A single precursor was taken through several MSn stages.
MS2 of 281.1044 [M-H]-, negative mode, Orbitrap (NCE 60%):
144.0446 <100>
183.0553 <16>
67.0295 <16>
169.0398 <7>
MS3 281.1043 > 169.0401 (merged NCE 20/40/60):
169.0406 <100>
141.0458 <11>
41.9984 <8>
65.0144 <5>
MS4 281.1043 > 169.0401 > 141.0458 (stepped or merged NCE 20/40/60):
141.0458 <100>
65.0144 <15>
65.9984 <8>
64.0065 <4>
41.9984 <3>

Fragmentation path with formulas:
C15H13N4O2- -(C5H8N2O)-> C10H5N2O- -(CO)-> C9H5N2-
FORMULA	C15H14N4O2
SMILES	O=C(NCCn1ccnc1)c1c[nH]c(=O)c2ccccc12
NAME	EiM08-40244
